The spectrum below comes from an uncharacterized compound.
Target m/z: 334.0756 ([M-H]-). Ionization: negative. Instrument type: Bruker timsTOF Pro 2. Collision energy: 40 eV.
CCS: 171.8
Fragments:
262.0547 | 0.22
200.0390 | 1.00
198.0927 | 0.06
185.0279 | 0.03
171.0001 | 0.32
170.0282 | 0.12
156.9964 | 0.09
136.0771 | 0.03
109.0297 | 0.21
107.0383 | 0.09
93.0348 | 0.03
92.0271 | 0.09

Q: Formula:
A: C16H17NO5S
Q: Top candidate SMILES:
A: CCOc1cccc(S(=O)(=O)NCc2cccc(C(=O)O)c2)c1
